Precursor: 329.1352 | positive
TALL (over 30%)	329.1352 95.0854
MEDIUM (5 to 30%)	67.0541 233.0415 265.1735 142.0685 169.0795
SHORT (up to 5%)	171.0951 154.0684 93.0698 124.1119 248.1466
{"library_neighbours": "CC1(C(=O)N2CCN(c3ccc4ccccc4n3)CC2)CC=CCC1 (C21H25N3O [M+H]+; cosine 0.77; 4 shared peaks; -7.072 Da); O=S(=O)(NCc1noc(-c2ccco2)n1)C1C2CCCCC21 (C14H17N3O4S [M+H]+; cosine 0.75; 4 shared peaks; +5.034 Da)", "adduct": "[M+H]+", "neutral_mass": "328.1279", "formula": "C15H24N2O2S2", "fragments": "233.0415 C8H13N2O2S2+; 95.0854 C7H11+; 67.0541 C5H7+", "smiles": "CC(C)c1nc(CCNS(=O)(=O)CC2CC3(CC3)C2)cs1", "instrument": "Orbitrap ID-X", "collision_energy": "NCE 20%"}
